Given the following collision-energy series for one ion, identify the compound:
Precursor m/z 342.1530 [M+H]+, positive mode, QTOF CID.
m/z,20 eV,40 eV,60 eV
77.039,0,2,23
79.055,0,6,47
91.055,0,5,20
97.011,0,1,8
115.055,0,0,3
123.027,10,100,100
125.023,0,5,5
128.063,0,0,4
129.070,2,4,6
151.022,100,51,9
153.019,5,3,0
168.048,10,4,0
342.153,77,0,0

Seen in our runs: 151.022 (C8H7OS+) tops the low-energy scan, 123.027 (C7H7S+) tops the high-energy scan.
Fragments: 151.022 C8H7OS+; 123.027 C7H7S+; 91.055 C7H7+; 79.055 C6H7+; 77.039 C6H5+
Formula: C20H23NO2S
Smiles: O=C(NCC1(c2ccccc2)CCOCC1)c1sccc1C1CC1
